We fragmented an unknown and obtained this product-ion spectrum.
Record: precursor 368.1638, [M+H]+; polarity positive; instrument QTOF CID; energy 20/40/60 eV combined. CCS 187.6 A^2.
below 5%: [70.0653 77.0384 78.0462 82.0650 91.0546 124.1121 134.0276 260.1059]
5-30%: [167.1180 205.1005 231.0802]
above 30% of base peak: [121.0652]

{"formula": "C17H25N3O4S", "smiles": "COc1ccc(CNC(=O)N2CCC(S(=O)(=O)N3CCCC3)C2)cc1"}
